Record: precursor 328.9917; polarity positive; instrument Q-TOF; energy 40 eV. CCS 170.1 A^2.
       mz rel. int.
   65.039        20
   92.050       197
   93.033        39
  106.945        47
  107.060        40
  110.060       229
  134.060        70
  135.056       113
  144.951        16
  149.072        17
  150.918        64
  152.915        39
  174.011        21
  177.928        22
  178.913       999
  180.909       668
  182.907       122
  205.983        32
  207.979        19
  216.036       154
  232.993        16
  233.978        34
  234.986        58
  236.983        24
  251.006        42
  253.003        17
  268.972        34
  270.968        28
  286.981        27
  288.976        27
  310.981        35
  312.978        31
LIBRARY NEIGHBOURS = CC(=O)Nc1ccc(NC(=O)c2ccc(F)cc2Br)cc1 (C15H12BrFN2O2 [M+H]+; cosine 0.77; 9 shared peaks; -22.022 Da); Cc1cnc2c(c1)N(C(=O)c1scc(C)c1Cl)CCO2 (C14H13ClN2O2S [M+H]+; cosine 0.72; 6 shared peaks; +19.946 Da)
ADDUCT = [M+H]+
CANDIDATE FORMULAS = C13H10Cl2N2O2S (+1.3 ppm), C7H14ClFO7S2 (-2.8 ppm), C9H10Cl2N2O7 (-6.3 ppm); 104 CHNOPSFCl formulas within 10 ppm
FORMULA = C13H10Cl2N2O2S
FRAGMENTS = 216.036 C11H8N2OS+; 178.913 C5HCl2OS+; 92.050 C6H6N+
GROUPS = amide; benzene ring; thiophene; aryl chloride
SMILES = CC(=O)Nc1cccc(NC(=O)c2cc(Cl)sc2Cl)c1
NAME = 2,5-dichloro-N-(3-acetamidophenyl)thiophene-3-carboxamide
